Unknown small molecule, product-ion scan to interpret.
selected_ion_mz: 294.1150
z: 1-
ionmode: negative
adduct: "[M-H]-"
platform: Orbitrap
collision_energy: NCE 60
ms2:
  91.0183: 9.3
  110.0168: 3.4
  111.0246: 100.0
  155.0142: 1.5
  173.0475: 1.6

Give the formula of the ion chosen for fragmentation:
C15H17FNO4-
Fragment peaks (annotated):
111.0246 C6H4FO-, 91.0183 C6H3O-
Assignment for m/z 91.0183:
C6H3O-
Which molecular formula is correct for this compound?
C15H18FNO4
Canonical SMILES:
CC1CN(C(=O)c2c(O)cccc2F)CC2(CCOC2)O1
